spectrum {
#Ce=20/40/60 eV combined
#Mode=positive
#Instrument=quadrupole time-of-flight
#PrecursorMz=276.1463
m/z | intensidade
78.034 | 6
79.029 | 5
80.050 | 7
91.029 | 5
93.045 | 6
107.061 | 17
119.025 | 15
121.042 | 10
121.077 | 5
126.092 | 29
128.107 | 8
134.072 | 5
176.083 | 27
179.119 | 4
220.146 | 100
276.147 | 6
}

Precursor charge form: [M+H]+. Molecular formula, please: C13H17N5O2. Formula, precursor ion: C13H18N5O2+. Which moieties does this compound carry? amide; pyridine; morpholine. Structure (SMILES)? c1cc2nnnn2cc1C(=O)N1CCOC(CCC)C1.
